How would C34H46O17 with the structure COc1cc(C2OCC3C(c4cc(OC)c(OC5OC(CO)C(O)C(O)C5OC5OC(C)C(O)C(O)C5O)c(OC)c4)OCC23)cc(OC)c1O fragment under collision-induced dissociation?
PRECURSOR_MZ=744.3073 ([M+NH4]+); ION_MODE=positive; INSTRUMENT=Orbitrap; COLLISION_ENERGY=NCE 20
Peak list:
401.161  215;
265.108  999;
235.097  416;
217.086  144;
205.086  863;
167.071  125;
129.055  217;
85.028  169
